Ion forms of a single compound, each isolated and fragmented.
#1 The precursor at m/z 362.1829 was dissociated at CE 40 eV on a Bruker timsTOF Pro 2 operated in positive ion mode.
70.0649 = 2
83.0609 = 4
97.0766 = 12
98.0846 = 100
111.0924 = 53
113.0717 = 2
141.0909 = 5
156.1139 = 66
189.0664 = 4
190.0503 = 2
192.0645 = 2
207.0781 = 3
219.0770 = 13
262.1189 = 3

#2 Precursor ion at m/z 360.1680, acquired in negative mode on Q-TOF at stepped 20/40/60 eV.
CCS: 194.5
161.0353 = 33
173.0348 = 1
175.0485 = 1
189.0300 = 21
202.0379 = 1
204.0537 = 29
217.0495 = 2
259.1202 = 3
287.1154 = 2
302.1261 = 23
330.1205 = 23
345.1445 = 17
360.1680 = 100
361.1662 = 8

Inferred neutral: 361.1756 from 362.1829 as [M+H]+, 361.1753 from 360.1680 as [M-H]-
Formula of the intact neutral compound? C17H23N5O4
Which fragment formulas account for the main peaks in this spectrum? from the [M+H]+ precursor, 219.0770 C11H11N2O3+; 156.1139 C7H14N3O+; 111.0924 C6H11N2+; 98.0846 C5H10N2+; 97.0766 C5H9N2+
Compound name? 2-{4-[(6,7-dimethoxy-4-oxo-3,4-dihydroquinazolin-2-yl)methyl]piperazin-1-yl}acetamide
Propose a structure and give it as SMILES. c1c(OC)c(OC)cc2nc(CN3CCN(CC(N)=O)CC3)[nH]c(=O)c12
